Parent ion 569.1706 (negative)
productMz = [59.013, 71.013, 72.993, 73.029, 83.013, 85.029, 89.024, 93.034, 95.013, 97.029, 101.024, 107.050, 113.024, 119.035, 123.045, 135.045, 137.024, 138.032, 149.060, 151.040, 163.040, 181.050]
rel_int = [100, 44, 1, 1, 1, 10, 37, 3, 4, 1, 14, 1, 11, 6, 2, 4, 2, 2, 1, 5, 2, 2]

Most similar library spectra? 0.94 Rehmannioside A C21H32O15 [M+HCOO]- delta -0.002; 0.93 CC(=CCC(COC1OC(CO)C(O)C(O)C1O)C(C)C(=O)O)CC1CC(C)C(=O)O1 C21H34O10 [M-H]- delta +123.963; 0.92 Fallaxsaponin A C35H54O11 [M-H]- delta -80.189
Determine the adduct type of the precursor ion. [M+HCOO]-
Formula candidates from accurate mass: C21H32O15 (-3.3 ppm), C14H31F2N8O7PS (-3.5 ppm), C27H24ClF3N6 (+4.0 ppm), C26H33FO6S2 (+4.1 ppm); 236 CHNOPSFCl formulas within 5 ppm
Neutral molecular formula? C21H32O15
Which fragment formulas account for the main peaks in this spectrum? 89.024 C3H5O3-, 71.013 C3H3O2-, 59.013 C2H3O2-
Diagnostic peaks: 113.024 = hexuronic-acid or hexose ring fragment, 59.013 = acetate or sugar cross-ring ion
Which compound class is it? Prenol lipids / Terpene glycosides
Predicted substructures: alcohol, glycoside
Can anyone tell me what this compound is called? Melittoside
SMILES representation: OCC1=CC(O)C2(OC3OC(CO)C(O)C(O)C3O)C=COC(OC3OC(CO)C(O)C(O)C3O)C12
Occurs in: Rehmannia glutinosa, Volkameria inermis, Plantago subulata and 22 more
Which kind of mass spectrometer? Orbitrap ID-X
Collision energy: 60% (normalized)
